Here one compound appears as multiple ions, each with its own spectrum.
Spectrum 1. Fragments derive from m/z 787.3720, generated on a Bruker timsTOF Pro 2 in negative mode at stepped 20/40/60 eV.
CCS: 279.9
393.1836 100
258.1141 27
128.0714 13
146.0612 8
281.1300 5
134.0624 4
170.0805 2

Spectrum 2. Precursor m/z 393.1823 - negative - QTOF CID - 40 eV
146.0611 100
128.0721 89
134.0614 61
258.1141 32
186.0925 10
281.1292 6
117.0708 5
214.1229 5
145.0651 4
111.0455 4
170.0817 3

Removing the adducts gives 394.1896 from 787.3720 as [2M-H]-, 394.1896 from 393.1823 as [M-H]-.
formula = C23H26N2O4
fragments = from the [M-H]- precursor, 258.1141 C15H16NO3-, 186.0925 C12H12NO-, 146.0611 C9H8NO-, 134.0614 C8H8NO-, 128.0721 C6H10NO2-
smiles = Cc1ccc(C(=O)NC(CC(=O)NC2(CC(=O)O)CCC2)c2ccccc2)cc1
